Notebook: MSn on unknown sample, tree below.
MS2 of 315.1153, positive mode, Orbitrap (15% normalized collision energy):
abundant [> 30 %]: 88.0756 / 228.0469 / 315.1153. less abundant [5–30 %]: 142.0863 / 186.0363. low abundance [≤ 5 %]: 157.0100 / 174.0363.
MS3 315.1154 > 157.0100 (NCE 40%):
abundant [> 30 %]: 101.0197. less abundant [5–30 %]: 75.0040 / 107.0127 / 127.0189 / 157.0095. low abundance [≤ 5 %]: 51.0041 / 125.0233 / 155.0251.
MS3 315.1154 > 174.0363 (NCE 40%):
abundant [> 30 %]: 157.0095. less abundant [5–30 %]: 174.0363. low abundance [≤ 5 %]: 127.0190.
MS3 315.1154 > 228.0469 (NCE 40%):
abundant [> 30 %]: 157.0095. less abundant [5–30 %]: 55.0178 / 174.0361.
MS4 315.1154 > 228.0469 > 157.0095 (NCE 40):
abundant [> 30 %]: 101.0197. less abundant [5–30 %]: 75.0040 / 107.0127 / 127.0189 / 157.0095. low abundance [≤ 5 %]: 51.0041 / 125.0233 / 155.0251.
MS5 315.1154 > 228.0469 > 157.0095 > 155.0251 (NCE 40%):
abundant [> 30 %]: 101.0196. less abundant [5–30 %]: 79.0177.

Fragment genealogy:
C14H17F2N2O4+ -(C7H14N2O2)-> C7H3F2O2+
C14H17F2N2O4+ -(C7H11NO2)-> C7H6F2NO2+
C14H17F2N2O4+ -(C4H9NO)-> C10H8F2NO3+ -(C3H5NO)-> C7H3F2O2+
Note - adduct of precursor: [M+H]+
Which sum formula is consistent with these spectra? C14H16F2N2O4
SMILES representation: O=C(NCCC(=O)N1CCOCC1)c1c(F)ccc(O)c1F
